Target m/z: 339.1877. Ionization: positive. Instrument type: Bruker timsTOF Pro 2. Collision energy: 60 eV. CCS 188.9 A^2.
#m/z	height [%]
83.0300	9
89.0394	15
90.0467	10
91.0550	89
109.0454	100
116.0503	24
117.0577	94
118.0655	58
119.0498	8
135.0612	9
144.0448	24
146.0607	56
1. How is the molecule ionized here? [M+H]+
2. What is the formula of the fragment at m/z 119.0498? C8H7O+
3. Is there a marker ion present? 109.0454 = fluorobenzyl
4. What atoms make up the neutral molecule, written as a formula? C21H23FN2O
5. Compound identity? 5-{4-[(2-fluorophenyl)methyl]piperidine-1-carbonyl}-2,3-dihydro-1H-isoindole
6. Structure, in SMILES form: O=C(c1ccc2c(c1)CNC2)N1CCC(Cc2ccccc2F)CC1
